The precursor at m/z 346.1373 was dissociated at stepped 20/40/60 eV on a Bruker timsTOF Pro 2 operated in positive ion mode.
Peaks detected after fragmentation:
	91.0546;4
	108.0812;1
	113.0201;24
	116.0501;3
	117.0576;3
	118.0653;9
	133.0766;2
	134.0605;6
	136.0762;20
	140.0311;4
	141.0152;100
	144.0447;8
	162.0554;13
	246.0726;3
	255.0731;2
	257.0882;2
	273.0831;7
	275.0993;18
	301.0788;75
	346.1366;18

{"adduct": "[M+H]+", "formula": "C18H17F2N3O2", "smiles": "c12ccc(NC(=O)c3cccc(F)c3F)cc1N(C(=O)NCC)CC2"}
